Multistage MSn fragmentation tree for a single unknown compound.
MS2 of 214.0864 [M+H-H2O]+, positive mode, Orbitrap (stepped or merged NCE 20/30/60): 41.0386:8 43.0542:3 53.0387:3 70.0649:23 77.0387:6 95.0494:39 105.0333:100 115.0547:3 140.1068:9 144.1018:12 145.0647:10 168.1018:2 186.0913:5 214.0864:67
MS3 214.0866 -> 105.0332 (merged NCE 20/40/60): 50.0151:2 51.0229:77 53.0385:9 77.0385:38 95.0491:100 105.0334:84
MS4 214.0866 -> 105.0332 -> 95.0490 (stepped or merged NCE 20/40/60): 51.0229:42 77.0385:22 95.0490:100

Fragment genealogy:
C13H12NO2+ -(C6H7NO)-> C7H5O+
formula	C13H13NO3
smiles	O=C(c1ccccc1)N1CC2CC1(C(=O)O)C2
name	2-benzoyl-2-azabicyclo[2.1.1]hexane-1-carboxylic acid
